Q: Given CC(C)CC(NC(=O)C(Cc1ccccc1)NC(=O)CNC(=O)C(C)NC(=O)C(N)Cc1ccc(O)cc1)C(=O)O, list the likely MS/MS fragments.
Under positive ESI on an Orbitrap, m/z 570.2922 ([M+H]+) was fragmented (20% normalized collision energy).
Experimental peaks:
 m/z (Th) Intensity     label
  86.0964         7   C5H12N+
 120.0805        20   C8H10N+
 132.1018        13 C6H14NO2+
 136.0756        25  C8H10NO+
 177.1024        50 C10H13N2O+
 205.0975       100 C11H13N2O2+
 207.1131        30 C11H15N2O2+
 235.1082        65 C12H15N2O3+
 276.1349        15 C14H18N3O3+
 279.1713        57 C15H23N2O3+
 292.1304        77 C14H18N3O4+
 318.1821         7 C17H24N3O3+
 336.1929        40 C17H26N3O4+
 411.2043        52 C22H27N4O4+
 439.1993        16 C23H27N4O5+
 570.2949        12 C29H40N5O7+
